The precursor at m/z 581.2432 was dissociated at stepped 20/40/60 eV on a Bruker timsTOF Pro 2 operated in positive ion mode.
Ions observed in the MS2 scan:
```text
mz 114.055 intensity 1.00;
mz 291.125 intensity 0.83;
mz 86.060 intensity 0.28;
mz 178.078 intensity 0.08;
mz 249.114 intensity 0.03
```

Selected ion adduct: [2M+H]+. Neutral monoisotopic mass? 290.1179. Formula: C14H15FN4O2. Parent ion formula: C28H31F2N8O4+. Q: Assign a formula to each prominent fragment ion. 291.125 C14H16FN4O2+, 249.114 C12H14FN4O+, 178.078 C9H9FN3+, 114.055 C5H8NO2+, 86.060 C4H8NO+. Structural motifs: amide, benzene ring, pyrazole, aryl fluoride. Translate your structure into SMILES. CC(=O)N(C)CC(=O)Nc1ccc(-n2cccn2)c(F)c1. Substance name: N-[3-fluoro-4-(1H-pyrazol-1-yl)phenyl]-2-(N-methylacetamido)acetamide.
